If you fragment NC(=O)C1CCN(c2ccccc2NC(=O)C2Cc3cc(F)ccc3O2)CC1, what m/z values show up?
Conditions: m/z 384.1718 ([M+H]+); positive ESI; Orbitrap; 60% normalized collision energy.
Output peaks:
```text
• 67.054 — 47
• 95.049 — 91
• 109.044 — 1000
• 109.076 — 35
• 119.060 — 122
• 121.076 — 104
• 131.060 — 35
• 132.068 — 46
• 133.076 — 96
• 137.039 — 664
• 145.076 — 45
• 146.060 — 36
• 149.039 — 57
• 169.076 — 41
• 171.091 — 39
• 173.107 — 199
• 185.107 — 144
• 201.102 — 40
• 203.118 — 105
• 321.140 — 49
```
